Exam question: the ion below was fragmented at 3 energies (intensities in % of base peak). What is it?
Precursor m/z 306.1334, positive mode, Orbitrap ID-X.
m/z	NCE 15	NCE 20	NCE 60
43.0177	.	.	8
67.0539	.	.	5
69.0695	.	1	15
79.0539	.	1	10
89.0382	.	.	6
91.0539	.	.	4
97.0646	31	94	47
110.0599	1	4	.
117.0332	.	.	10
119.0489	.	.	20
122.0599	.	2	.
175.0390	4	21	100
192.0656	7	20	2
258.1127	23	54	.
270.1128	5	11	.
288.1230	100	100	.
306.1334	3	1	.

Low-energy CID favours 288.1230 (C16H18NO4+), whereas high-energy CID favours 175.0390 (C10H7O3+).
- Ion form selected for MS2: [M+H]+
- Main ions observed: 288.1230 C16H18NO4+; 270.1128 C16H16NO3+; 258.1127 C15H16NO3+; 192.0656 C10H10NO3+; 175.0390 C10H7O3+; 119.0489 C8H7O+; 117.0332 C8H5O+; 97.0646 C6H9O+
- Composition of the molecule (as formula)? C16H19NO5
- Structural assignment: COc1cccc2cc(C(=O)NCC3(O)CCOCC3)oc12
